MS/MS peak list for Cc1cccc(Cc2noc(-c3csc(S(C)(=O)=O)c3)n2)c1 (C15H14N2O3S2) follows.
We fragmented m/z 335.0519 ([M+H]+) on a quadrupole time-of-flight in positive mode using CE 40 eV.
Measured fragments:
m/z|Height|assignment
68.9795|0.031|
77.0390|0.040|C6H5+
79.0545|0.047|C6H7+
81.9873|0.064|C4H2S+
103.0545|0.041|C8H7+
105.0704|0.515|C8H9+
109.9827|0.202|
120.0805|0.024|
125.9773|0.020|
147.0927|0.038|C9H11N2+
148.0760|0.028|
188.9681|1.000|
190.9650|0.113|
